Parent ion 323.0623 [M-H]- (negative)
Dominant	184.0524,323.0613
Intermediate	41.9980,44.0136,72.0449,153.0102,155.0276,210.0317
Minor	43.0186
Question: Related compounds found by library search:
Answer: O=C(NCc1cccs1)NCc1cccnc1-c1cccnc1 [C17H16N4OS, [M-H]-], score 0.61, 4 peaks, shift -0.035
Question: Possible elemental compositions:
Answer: C15H17ClN2O2S (-1.1 ppm), C11H15F3N4S2 (+1.7 ppm), C23H13Cl (-3.1 ppm), C12H12N4O7 (-3.2 ppm), C14H6F2N8 (+3.8 ppm); 48 CHNOPSFCl formulas within 5 ppm
Question: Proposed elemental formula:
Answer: C15H17ClN2O2S
Question: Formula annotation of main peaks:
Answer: 210.0317 C10H9ClNO2-; 155.0276 C8H8ClO-; 72.0449 C3H6NO-; 44.0136 CH2NO-; 43.0186 C2H3O-; 41.9980 CNO-
Question: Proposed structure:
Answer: O=C(NCCC(O)c1cccc(Cl)c1)NCc1cccs1
Question: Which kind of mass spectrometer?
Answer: Orbitrap ID-X
Question: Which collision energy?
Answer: NCE 15%
